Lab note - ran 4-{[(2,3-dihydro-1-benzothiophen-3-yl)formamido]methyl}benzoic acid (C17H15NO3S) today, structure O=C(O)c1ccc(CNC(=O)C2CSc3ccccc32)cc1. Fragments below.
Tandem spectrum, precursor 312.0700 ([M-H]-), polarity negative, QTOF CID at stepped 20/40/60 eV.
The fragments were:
• [312.0704, 0.729] = C17H14NO3S-
• [268.0802, 1.000] = C16H14NOS-
• [225.0740, 0.047]
• [178.0333, 0.108] = C9H8NOS-
• [160.0224, 0.029] = C9H6NS-
• [135.0276, 0.303] = C8H7S-
• [133.0114, 0.029] = C8H5S-
Collision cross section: 184.2
